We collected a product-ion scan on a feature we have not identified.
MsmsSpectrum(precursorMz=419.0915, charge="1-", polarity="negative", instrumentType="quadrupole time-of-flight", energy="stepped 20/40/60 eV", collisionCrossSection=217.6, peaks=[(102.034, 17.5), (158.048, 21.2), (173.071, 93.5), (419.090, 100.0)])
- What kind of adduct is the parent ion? [M-H]-
- Molecular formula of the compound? C22H17ClN4O3
- Substructures: amide; benzene ring; pyridine; aryl chloride
- Report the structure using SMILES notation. Cn1nc(CC(=O)Nc2ccc(Oc3ccncc3)c(Cl)c2)c2ccccc2c1=O
